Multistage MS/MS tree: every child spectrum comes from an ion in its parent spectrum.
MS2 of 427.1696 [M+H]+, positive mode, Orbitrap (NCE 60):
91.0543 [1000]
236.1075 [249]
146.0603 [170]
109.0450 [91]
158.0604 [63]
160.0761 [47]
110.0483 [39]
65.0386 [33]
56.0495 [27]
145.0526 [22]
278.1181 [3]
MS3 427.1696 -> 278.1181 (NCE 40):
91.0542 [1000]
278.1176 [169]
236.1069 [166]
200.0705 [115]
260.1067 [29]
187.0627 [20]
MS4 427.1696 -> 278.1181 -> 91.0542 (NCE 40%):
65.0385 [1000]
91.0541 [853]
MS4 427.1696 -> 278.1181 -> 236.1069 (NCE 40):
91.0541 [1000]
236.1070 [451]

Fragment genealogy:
C23H27N2O4S+ -(C5H11NO2S)-> C18H16NO2+ -(C11H9NO2)-> C7H7+
C23H27N2O4S+ -(C5H11NO2S)-> C18H16NO2+ -(C2H2O)-> C16H14NO+
{"formula": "C23H26N2O4S", "class": "Organic acids and derivatives > Carboxylic acids and derivatives > Amino acids, peptides, and analogues", "smiles": "CSCCC(NC(=O)CCn1ccc2ccc(OCc3ccccc3)cc21)C(=O)O"}
